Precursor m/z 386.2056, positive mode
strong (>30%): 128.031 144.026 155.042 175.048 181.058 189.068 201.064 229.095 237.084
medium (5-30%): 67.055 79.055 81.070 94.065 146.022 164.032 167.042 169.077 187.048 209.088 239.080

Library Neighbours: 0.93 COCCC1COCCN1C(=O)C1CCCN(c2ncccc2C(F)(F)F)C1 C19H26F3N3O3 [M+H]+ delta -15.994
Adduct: [M+H]+
Formula: C19H26F3N3O2
Smiles: COC1CCCCC1NC(=O)C1CCCN(c2ncccc2C(F)(F)F)C1
Instrument: Bruker timsTOF Pro 2
Collision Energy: 60 eV
Ccs: 188.0
